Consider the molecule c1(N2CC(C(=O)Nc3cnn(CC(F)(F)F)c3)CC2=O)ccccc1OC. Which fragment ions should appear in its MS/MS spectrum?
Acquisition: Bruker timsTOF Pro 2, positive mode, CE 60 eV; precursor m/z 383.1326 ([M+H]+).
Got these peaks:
{120.0447  100.0 [C7H6NO+] / 121.0526  95.0 / 136.0760  31.4 [C8H10NO+] / 93.0580  8.9 / 77.0391  5.6 [C6H5+] / 91.0546  5.1 [C7H7+] / 106.0657  4.9 / 79.0549  3.5 / 108.0810  3.2 [C7H10N+] / 118.0653  2.9 [C8H8N+] / 107.0494  2.3 [C7H7O+] / 93.0342  2.2 / 130.0652  2.0 [C9H8N+]}
